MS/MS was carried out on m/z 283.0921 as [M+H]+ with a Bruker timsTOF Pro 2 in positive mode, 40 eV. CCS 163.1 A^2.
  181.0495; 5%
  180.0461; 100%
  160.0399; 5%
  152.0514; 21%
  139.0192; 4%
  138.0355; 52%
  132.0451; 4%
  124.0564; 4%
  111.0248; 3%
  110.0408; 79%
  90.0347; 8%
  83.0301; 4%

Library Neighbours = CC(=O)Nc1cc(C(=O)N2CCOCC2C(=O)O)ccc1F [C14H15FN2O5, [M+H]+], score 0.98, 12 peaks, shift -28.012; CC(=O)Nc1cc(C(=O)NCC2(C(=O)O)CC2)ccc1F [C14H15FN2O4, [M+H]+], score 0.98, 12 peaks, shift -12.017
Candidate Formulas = C21H11F (+1.2 ppm), C12H20ClFO2S (-3.0 ppm), C13H15FN2O2S (+3.5 ppm); 36 CHNOPSFCl formulas within 10 ppm
Formula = C13H15FN2O2S
Smiles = CC(=O)Nc1cc(C(=O)N2CCSCC2)ccc1F
